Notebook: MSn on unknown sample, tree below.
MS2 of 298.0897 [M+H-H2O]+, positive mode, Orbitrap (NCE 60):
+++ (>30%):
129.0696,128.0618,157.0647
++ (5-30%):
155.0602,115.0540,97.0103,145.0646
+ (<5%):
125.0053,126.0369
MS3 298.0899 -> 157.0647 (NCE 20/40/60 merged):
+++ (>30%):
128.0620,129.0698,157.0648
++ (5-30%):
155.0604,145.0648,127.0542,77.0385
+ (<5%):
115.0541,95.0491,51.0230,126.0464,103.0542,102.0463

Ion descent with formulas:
C17H16NO2S+ -(C6H7NOS)-> C11H9O+
formula	C17H17NO3S
smiles	O=C(Cc1cccs1)NCCC(O)c1cc2ccccc2o1
